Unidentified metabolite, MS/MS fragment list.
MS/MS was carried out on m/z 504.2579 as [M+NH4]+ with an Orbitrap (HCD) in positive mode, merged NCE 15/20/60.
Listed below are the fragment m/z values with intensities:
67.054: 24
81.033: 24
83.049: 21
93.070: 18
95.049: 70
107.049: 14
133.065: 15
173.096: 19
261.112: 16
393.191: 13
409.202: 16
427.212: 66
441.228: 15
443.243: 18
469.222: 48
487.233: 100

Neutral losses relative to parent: H3N (ammonia from the adduct) to 487.233. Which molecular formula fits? C27H34O8. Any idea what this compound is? Methyl 6-hydroxyangolensate. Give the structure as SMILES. C=C1C2CCC3(C)C(c4ccoc4)OC(=O)CC13OC1CC(=O)C(C)(C)C(C(O)C(=O)OC)C12C. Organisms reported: Khaya senegalensis, Swietenia mahagoni, Khaya ivorensis, Khaya anthotheca.
